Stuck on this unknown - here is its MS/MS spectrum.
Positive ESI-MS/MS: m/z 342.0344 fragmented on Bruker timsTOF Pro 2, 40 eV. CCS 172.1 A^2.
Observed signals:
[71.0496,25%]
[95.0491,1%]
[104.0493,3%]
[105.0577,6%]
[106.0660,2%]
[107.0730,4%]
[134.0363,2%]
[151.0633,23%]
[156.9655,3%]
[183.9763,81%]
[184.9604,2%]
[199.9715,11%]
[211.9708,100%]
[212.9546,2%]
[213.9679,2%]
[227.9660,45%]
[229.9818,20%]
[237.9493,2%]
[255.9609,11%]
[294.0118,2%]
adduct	[M+H]+
formula	C14H16BrNO4
smiles	Cc1cc(Br)c(C(=O)O)cc1NC(=O)CC1CCCO1
